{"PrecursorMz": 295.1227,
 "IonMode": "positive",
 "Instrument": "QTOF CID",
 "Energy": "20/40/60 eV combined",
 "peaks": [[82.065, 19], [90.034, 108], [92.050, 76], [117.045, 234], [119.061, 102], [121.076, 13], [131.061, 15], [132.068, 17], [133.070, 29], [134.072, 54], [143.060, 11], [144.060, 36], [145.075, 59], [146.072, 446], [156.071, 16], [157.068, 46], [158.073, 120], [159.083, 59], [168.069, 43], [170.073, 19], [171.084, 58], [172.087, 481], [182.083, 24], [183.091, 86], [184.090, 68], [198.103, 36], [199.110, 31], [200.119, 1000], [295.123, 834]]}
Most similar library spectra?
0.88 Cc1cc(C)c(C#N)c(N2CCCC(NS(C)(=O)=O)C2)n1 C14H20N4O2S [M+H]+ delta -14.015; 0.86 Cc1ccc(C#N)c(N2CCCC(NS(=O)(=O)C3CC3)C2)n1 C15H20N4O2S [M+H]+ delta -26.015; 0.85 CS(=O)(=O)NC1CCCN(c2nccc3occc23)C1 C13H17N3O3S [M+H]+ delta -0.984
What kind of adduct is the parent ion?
[M+H]+
Monoisotopic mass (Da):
294.1150
Neutral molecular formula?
C13H18N4O2S
Fragment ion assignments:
200.119 C12H14N3+, 172.087 C10H10N3+, 146.072 C8H8N3+, 117.045 C7H5N2+, 90.034 C6H4N+
Functional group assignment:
nitrile; sulfonamide; pyridine; piperidine
Please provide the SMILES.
Cc1ccc(C#N)c(N2CCCC(NS(C)(=O)=O)C2)n1
